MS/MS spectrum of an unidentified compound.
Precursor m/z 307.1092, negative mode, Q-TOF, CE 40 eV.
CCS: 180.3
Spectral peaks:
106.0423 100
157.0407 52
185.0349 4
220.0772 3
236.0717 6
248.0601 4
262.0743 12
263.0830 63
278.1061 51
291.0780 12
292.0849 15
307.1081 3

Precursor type [M-H]-; M(neutral) = 307.1092 + 1.0073 = 308.1165 Da.
There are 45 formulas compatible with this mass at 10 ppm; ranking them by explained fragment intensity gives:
C18H16N2O3 +1.2 ppm, 100%
C8H14F2N8O3 +2.5 ppm, 100%
C13H17ClN6O +4.0 ppm, 100%
Candidate C18H16N2O3 preferred (+1.2 ppm, RDBE 12); candidates such as C8H14F2N8O3 achieve the same coverage only with more heteroatom kinds.
Breaking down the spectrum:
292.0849 C17H12N2O3-, loss of a methyl radical (CH3)
291.0780 C17H11N2O3-, loss of CH4
278.1061 C17H14N2O2-, loss of CHO
263.0830 C16H11N2O2-, loss of C2H4O
262.0743 C16H10N2O2-, loss of C2H5O
157.0407 C9H5N2O-, loss of C9H10O2
106.0423 C7H6O-, loss of C11H9N2O2
Likely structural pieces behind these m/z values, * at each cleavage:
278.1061 *c1cc(C(=O)Nc2ccc(-c3cnco3)cc2)ccc1C
263.0830 *c1ccc(C(=O)Nc2ccc(-c3cnco3)cc2)cc1*
262.0743 *c1ccc(C(=O)Nc2ccc(-c3cnco3)cc2)cc1*
157.0407 *Nc1ccc(-c2cnco2)cc1
Pretty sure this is N(C(=O)c1ccc(C)c(OC)c1)c1ccc(-c2cnco2)cc1 - formula checks out as C18H16N2O3.
